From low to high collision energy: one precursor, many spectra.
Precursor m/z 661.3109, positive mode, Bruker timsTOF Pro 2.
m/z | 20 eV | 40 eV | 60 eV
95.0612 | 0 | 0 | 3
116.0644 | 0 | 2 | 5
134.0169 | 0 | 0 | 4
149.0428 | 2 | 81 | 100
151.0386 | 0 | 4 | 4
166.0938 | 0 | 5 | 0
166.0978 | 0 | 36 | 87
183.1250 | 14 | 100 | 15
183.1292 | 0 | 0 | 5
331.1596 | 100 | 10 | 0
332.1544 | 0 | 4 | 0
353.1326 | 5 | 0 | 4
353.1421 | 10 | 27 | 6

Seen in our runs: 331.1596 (C17H23N4OS+) tops the low-energy scan, 149.0428 (C9H9S+) tops the high-energy scan.
- Adduct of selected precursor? [2M+H]+
- Top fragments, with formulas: 331.1596 C17H23N4OS+; 183.1250 C8H15N4O+; 166.0978 C8H12N3O+; 149.0428 C9H9S+
- From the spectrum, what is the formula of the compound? C17H22N4OS
- Structure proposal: Cc1[nH]ncc1CCCNC(=O)NC1CCSc2ccccc21
